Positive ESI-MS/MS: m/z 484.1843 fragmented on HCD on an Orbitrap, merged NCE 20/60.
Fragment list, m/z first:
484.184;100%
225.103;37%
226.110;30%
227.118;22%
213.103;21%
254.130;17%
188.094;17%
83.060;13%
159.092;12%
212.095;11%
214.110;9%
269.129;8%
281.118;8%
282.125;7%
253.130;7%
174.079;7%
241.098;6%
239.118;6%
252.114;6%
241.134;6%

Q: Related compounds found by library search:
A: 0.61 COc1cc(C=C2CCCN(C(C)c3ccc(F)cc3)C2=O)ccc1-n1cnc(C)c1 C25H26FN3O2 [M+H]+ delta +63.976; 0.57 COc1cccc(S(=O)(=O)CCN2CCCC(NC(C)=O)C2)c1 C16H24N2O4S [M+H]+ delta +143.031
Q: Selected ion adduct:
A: [M+H]+
Q: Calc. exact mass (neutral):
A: 483.1770
Q: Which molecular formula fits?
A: C26H24F3N3O3
Q: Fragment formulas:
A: 227.118 C14H15N2O+; 226.110 C14H14N2O+; 225.103 C14H13N2O+; 213.103 C13H13N2O+; 188.094 C11H12N2O+
Q: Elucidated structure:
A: C1CC2COCC(c3cc(F)c(F)c(F)c3)N2C(=O)C1=Cc1ccc(-n2cnc(C)c2)c(OC)c1
Q: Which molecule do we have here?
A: gamma-Secretase Modulators
